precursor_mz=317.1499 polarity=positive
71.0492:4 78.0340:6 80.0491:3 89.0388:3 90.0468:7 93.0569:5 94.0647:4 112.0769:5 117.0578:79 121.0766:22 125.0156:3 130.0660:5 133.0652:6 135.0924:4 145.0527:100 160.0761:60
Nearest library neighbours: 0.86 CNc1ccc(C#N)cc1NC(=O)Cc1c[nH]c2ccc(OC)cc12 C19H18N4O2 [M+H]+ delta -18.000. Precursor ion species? [M+H]+. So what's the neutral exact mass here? 316.1423. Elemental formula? C17H20N2O4. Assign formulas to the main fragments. 160.0761 C10H10NO+; 145.0527 C9H7NO+; 117.0578 C8H7N+. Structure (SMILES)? COc1ccc2[nH]cc(CC(=O)NC3CC(CC(=O)O)C3)c2c1. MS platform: Bruker timsTOF Pro 2. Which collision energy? 60 eV. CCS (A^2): 177.1.
